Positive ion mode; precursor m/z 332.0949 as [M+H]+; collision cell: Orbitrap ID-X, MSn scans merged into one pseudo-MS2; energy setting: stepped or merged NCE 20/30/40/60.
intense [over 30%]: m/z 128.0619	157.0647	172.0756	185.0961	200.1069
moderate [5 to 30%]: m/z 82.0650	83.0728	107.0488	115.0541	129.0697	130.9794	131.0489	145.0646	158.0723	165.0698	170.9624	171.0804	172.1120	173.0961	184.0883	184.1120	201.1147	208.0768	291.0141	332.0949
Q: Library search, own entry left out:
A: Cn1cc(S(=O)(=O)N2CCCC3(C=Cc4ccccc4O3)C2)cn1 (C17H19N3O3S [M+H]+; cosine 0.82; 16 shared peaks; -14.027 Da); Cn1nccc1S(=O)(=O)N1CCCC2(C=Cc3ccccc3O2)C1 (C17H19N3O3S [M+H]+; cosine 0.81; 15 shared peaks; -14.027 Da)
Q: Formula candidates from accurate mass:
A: C17H17NO4S (-0.6 ppm), C8H19FN5O4PS (-1.0 ppm), C15H11F2N5O2 (-1.4 ppm), C10H14F5N5S (-4.2 ppm), C7H19Cl2N9S (+4.5 ppm); 35 CHNOPSFCl formulas within 5 ppm
Q: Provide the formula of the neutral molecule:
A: C17H17NO4S
Q: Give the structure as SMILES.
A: O=S(=O)(c1ccoc1)N1CCCC2(C=Cc3ccccc3O2)C1
